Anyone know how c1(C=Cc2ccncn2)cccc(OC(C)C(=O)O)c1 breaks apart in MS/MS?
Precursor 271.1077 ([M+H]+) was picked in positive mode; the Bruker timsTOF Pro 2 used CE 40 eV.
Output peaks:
BIG PEAKS, above 30% of base peak: m/z 143.0734 169.0765 [C11H9N2+] 197.0713 [C12H9N2O+] 199.0868 [C12H11N2O+]
MID-SIZE PEAKS, 5-30%: m/z 117.0578 127.0544 [C10H7+] 142.0655 145.0653 [C10H9O+] 154.0654 155.0495 [C11H7O+] 172.0762 181.0758 [C12H9N2+]
SMALL PEAKS, below 5%: m/z 115.0546 [C9H7+] 117.0702 [C9H9+] 130.0655 184.0633 225.1030 [C14H13N2O+]
CCS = 172.6
